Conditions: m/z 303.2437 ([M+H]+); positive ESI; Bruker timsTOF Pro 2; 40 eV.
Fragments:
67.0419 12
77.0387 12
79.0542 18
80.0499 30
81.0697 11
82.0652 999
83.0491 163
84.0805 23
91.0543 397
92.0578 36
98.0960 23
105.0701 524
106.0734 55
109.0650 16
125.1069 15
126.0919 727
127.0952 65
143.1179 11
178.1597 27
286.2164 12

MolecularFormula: C19H30N2O. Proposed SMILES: CC(C)(C)C(Cc1ccccc1)NC(=O)CC1CCNCC1.
